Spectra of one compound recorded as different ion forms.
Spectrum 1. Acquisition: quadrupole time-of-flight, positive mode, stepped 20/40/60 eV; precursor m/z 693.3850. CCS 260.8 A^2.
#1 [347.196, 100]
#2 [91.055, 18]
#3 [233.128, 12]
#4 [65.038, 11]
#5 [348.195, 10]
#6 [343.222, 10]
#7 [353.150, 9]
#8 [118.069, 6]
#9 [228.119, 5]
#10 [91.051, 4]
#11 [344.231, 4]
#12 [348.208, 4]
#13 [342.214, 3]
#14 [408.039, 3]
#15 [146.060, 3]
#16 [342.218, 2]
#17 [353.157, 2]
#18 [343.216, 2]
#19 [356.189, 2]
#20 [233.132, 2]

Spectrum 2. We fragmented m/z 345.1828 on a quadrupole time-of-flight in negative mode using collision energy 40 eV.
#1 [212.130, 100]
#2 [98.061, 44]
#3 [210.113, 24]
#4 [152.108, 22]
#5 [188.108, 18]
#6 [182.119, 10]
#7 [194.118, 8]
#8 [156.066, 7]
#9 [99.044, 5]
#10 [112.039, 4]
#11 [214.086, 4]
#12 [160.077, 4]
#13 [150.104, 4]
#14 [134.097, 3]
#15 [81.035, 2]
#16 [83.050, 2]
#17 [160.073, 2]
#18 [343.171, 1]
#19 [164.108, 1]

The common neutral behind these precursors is 346.1889 from 693.3850 as [2M+H]+; 346.1901 from 345.1828 as [M-H]-.
Composition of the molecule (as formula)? C19H26N2O4. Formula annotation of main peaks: from the [2M+H]+ precursor, 347.196 C19H27N2O4+, 233.128 C13H17N2O2+, 91.055 C7H7+, 65.038 C5H5+. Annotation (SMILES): O=C(NC1(CO)CCOCC1)C1CCC(=O)N(Cc2ccccc2)C1.
